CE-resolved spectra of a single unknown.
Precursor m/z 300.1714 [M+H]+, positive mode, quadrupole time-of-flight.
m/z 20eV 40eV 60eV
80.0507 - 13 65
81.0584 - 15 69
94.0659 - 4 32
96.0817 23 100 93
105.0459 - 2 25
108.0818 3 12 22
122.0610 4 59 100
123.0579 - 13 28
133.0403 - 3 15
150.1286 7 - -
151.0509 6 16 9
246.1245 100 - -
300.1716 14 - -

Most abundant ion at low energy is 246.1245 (C13H16N3O2+); at high energy it is 122.0610 (C7H8NO+).
Formula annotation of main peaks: 246.1245 C13H16N3O2+, 151.0509 C7H7N2O2+, 133.0403 C7H5N2O+, 123.0579 C6H7N2O+, 122.0610 C7H8NO+, 108.0818 C7H10N+, 105.0459 C6H5N2+, 96.0817 C6H10N+
What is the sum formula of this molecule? C17H21N3O2
What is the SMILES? Cc1ccn(C)c1C(=O)NCc1ccnc(OCC2CC2)c1
